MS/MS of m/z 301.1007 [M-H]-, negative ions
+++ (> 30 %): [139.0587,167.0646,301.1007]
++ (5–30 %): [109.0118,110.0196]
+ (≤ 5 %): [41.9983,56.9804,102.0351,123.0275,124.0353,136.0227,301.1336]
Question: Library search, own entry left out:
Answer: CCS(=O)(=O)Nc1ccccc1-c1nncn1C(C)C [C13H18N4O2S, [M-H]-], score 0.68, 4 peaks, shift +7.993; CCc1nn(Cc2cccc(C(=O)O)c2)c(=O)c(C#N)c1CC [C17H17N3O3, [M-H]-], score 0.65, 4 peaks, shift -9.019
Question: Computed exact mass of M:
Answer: 302.1089
Question: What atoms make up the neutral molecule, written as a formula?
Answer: C16H18N2O2S
Question: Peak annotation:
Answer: 167.0646 C8H11N2S-; 123.0275 C7H7S-; 110.0196 C6H6S-; 109.0118 C6H5S-; 41.9983 CNO-
Question: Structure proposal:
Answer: C(O)(C(=O)NN=C(C)c1ccc(CC)s1)c1ccccc1
Question: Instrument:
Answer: Orbitrap ID-X, MSn scans merged into one pseudo-MS2
Question: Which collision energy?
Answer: merged NCE 20/30/40/60
